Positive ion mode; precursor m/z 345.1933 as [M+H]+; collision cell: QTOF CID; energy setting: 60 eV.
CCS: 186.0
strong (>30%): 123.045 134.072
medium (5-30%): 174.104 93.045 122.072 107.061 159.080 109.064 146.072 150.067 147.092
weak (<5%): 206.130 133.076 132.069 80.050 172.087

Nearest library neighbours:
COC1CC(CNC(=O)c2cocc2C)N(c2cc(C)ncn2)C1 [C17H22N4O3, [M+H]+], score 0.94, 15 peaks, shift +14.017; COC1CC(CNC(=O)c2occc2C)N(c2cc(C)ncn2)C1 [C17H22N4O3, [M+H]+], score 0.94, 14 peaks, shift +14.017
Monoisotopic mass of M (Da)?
344.1848
Possible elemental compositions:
C10H26ClFN8O2 (+2.6 ppm), C18H24N4O3 (+3.4 ppm), C15H25F5N2O (-7.8 ppm), C15H30F2O4S (+8.0 ppm), C17H29ClF4 (-9.8 ppm); 42 CHNOPSFCl formulas within 10 ppm
Write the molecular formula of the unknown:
C18H24N4O3
Give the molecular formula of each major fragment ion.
174.104 C10H12N3+, 134.072 C7H8N3+, 123.045 C7H7O2+
Total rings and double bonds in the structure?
9
Give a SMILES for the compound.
COC1CC(CNC(=O)c2cc(C)c(C)o2)N(c2cc(C)ncn2)C1
Which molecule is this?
N-{[(2S,4S)-4-methoxy-1-(6-methylpyrimidin-4-yl)pyrrolidin-2-yl]methyl}-4,5-dimethylfuran-2-carboxamide
